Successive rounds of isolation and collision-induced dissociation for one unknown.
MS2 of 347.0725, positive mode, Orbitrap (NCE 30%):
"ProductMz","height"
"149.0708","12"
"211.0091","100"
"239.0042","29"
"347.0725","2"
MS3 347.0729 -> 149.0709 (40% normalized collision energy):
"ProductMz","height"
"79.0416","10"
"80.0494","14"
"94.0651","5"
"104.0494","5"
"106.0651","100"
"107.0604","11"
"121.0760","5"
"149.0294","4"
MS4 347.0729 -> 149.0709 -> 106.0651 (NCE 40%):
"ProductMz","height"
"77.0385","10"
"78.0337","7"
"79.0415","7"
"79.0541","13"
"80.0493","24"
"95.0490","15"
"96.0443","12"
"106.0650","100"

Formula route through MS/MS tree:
C16H16ClN4OS+ -(C8H7ClN2S)-> C8H9N2O+ -(CHNO)-> C7H8N+
- Which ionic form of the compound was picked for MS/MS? [M+H]+
- Which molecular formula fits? C16H15ClN4OS
- Give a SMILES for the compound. CN(CC(=O)NCc1ccncc1)c1nc2c(Cl)cccc2s1
